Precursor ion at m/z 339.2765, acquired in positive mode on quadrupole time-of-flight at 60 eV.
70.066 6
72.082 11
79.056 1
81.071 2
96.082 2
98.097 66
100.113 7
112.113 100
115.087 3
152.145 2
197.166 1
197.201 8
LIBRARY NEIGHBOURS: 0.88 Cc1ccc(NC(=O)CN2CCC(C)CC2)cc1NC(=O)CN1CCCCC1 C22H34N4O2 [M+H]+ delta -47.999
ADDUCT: [M+H]+
FORMULA: C18H34N4O2
SMILES: CCCC(NC(N)=O)C(=O)N1CCCC(CN2CCC(C)CC2)C1
